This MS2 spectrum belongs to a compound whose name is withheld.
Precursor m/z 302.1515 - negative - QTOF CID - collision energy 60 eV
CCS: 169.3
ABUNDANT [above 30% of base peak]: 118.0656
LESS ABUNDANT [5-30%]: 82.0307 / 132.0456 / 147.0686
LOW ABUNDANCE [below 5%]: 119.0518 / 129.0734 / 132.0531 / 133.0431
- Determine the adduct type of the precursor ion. [M-H]-
- Deduce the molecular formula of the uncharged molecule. C16H21N3O3
- Best-matching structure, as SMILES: CC(=O)Nc1ccc(CCNC(=O)CC2CCC(=O)N2)cc1
